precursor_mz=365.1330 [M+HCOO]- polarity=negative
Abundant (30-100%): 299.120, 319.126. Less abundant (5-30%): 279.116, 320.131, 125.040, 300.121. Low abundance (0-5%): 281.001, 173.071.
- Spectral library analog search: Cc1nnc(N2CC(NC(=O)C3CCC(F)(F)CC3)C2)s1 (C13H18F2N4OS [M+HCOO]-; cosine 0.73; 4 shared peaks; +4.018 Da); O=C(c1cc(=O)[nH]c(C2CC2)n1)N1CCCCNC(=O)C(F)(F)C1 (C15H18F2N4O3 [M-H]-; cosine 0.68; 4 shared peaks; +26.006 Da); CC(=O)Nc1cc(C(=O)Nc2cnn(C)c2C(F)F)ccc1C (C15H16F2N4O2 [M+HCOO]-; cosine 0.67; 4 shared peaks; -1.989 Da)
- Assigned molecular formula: C17H18F2N2O2
- Label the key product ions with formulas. 319.126 C17H17F2N2O2-; 299.120 C17H16FN2O2-
- Structural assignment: Cc1coc(-c2cccc(NC(=O)CC3CCCC3(F)F)c2)n1
- What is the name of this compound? 2-(2,2-difluorocyclopentyl)-N-[3-(4-methyl-1,3-oxazol-2-yl)phenyl]acetamide
- MS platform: Bruker timsTOF Pro 2
- Collision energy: 20 eV
- Collision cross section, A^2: 189.5
